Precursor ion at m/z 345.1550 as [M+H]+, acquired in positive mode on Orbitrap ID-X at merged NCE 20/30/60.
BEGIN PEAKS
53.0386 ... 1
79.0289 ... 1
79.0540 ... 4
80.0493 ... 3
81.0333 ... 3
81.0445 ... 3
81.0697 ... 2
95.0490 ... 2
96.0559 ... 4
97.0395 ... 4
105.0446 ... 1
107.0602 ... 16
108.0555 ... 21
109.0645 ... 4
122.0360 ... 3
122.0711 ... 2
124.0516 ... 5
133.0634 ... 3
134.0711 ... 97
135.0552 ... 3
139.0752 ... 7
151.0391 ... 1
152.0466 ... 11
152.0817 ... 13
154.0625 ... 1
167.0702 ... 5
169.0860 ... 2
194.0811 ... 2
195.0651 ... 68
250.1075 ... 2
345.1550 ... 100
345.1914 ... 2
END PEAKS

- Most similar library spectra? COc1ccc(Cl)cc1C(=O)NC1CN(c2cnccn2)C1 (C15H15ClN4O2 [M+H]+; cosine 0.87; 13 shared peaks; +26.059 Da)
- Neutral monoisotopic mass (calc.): 344.1485
- Proposed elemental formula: C17H20N4O4
- Lost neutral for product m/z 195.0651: C7H10N4
- Predicted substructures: amide, methoxy, benzene ring
- Record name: 3,4,5-trimethoxy-N-[1-(pyrazin-2-yl)azetidin-3-yl]benzamide
- Enter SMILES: COc1cc(C(=O)NC2CN(c3cnccn3)C2)cc(OC)c1OC
